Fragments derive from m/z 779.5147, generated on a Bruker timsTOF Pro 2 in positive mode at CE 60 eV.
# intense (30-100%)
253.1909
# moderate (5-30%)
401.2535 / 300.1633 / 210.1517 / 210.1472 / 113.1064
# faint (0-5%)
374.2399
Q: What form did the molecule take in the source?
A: [2M+Na]+
Q: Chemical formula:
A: C20H34N4O3
Q: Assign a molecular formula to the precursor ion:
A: C40H68N8NaO6+
Q: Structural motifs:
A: amide; alcohol; tertiary amine
Q: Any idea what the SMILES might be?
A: CC(C)(C)c1nc(CN2CCCN(C(=O)C(O)C3CCCCC3)CC2)no1
